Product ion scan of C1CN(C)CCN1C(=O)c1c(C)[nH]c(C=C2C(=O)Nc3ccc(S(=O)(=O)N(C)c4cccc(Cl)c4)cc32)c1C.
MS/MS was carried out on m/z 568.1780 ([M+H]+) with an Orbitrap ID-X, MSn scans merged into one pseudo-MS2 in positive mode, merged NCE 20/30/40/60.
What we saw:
- TALL (> 30 %): 264.0899
- MEDIUM (5–30 %): 468.0777 [C23H19ClN3O4S+] 263.0817 [C16H11N2O2+] 101.1071 [C5H13N2+] 58.0651 [C3H8N+]
- SHORT (≤ 5 %): 327.0436 [C16H11N2O4S+] 296.0799 235.0868 [C15H11N2O+]
